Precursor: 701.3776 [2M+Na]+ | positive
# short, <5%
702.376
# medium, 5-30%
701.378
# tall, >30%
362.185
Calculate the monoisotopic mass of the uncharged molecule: 339.1947. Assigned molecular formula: C20H25N3O2. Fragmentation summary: 362.185 C20H25N3NaO2+. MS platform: Bruker timsTOF Pro 2. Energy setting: 20/40/60 eV combined. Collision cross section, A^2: 270.0.
